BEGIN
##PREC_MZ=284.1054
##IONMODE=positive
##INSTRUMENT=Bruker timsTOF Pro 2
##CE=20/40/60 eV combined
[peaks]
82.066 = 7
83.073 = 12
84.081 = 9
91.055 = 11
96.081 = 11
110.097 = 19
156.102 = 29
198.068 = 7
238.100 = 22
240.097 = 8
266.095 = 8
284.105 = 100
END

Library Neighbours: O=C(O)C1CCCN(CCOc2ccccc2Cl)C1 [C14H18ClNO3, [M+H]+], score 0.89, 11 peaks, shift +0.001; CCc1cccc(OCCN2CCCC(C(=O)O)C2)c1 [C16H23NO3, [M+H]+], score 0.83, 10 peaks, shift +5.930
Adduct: [M+H]+
Formula: C14H18ClNO3
Neutral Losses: CH2O2 (formic acid (or H2O + CO)) to 238.100
Smiles: c1(Cl)cccc(OCCN2CCCC(C(=O)O)C2)c1
Name: 1-[2-(3-chlorophenoxy)ethyl]piperidine-3-carboxylic acid
